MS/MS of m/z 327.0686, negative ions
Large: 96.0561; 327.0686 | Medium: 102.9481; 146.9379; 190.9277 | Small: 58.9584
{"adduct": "[M-H]-", "candidate_formulas": "C13H17ClN4O2S (-0.6 ppm), C13H16F4O3S (+0.8 ppm), C10H20N2O6S2 (-1.2 ppm), C18H16O4S (-3.2 ppm); 47 CHNOPSFCl formulas within 5 ppm", "formula": "C13H17ClN4O2S", "groups": "sulfonamide, benzene ring, aryl chloride", "smiles": "Cc1nc(C)n(C(C)CNS(=O)(=O)c2ccc(Cl)cc2)n1", "name": "4-Chloro-N-[2-(3,5-dimethyl-[1,2,4]triazol-1-yl)-propyl]-benzenesulfonamide", "instrument": "Orbitrap ID-X", "collision_energy": "merged NCE 20/30/60"}
